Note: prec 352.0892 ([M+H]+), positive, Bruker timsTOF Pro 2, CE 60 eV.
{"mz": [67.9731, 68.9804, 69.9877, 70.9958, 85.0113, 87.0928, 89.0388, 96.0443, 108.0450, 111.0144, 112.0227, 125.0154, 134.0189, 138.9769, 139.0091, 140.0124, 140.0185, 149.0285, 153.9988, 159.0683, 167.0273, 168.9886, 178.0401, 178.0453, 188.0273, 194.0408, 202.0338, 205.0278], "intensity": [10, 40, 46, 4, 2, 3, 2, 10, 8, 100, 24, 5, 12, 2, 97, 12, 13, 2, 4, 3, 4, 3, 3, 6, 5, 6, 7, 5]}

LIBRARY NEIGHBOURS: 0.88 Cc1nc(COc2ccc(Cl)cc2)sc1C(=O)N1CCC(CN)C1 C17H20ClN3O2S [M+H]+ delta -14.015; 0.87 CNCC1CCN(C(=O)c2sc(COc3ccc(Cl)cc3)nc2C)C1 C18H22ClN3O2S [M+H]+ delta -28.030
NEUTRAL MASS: 351.0808
CANDIDATE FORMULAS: C9H9F4N9O2 (+1.1 ppm), C16H18ClN3O2S (+3.1 ppm), C11H18N3O8P (-3.5 ppm); 108 CHNOPSFCl formulas within 10 ppm
FORMULA: C16H18ClN3O2S
FRAGMENTS: 140.0185 C6H6NOS+, 112.0227 C5H6NS+, 111.0144 C5H5NS+
RDBE: 9
SMILES: Cc1nc(COc2ccc(Cl)cc2)sc1C(=O)N1CCC(N)C1
